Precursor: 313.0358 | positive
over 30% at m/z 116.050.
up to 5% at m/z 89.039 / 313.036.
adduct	[M+H]+
formula	C14H8ClF3N2O
precursor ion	C14H9ClF3N2O+
name	4-{[3-chloro-2-oxo-5-(trifluoromethyl)-1,2-dihydropyridin-1-yl]methyl}benzonitrile
smiles	N#Cc1ccc(Cn2cc(C(F)(F)F)cc(Cl)c2=O)cc1
instrument	Bruker timsTOF Pro 2
collision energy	20 eV
